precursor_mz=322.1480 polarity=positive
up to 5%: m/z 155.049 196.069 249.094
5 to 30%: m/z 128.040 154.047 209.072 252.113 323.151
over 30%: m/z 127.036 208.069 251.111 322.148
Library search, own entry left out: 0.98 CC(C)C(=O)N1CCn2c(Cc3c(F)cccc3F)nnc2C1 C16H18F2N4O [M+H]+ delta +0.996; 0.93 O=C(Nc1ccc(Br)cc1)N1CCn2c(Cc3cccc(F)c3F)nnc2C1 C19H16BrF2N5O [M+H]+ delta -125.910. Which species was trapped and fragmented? [M+H]+. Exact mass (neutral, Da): 321.1401. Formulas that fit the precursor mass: C12H18F3N5O2 (-1.7 ppm), C15H17F2N5O (+1.9 ppm), C11H24N5O2PS (+5.9 ppm), C14H27NO3S2 (-7.8 ppm), C12H21F2N5OS (-8.6 ppm); 31 CHNOPSFCl formulas within 10 ppm. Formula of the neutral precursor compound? C15H17F2N5O. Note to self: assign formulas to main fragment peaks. 251.111 C12H13F2N4+, 208.069 C10H8F2N3+, 127.036 C7H5F2+. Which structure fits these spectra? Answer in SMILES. CCNC(=O)N1CCn2c(Cc3c(F)cccc3F)nnc2C1. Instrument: Bruker timsTOF Pro 2. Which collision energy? 20/40/60 eV combined. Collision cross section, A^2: 171.1.
